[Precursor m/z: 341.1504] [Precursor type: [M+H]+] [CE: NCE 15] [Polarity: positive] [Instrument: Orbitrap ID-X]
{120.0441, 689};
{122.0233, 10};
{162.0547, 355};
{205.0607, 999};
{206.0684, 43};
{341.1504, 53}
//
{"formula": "C19H20N2O4", "groups": "amide, benzene ring, furan", "smiles": "CCCc1ccc(OCc2ccc(C(=O)Nc3cc(C)on3)o2)cc1"}
